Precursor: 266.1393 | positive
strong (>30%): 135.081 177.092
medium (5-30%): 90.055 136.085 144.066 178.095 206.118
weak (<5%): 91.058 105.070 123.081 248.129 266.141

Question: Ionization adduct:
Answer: [M+H]+
Question: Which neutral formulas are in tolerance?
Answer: C11H20FNO5 (-2.0 ppm), C14H19NO4 (+2.3 ppm), C14H20ClN3 (-9.6 ppm); 13 CHNOPSFCl formulas within 10 ppm
Question: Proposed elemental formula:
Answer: C14H19NO4
Question: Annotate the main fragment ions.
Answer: 248.129 C14H18NO3+, 206.118 C12H16NO2+, 177.092 C11H13O2+, 144.066 C6H10NO3+, 135.081 C9H11O+, 105.070 C8H9+, 90.055 C3H8NO2+
Question: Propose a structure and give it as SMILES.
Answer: O(C)C(=O)CNC(=O)CCOc1ccc(C)cc1C
Question: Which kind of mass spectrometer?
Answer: Bruker timsTOF Pro 2
Question: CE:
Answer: 20 eV
Question: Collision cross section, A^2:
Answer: 165.8
